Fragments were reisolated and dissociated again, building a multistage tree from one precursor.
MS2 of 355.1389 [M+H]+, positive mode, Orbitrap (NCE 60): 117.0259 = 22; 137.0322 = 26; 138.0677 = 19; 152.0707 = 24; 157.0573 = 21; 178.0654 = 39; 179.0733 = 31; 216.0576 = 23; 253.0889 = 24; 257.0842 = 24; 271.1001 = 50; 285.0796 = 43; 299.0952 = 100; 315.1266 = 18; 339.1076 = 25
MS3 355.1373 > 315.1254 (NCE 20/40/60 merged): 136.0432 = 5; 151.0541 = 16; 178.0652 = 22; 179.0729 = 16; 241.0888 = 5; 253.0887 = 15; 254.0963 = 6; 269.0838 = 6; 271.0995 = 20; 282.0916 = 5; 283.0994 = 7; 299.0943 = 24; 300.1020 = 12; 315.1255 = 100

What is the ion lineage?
C16H18F3N4O2+ -(F2H2)-> C16H16FN4O2+
Formula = C16H17F3N4O2
Smiles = COc1ccc(Nc2ncc(C(F)(F)F)c(NC3CC3)n2)cc1OC
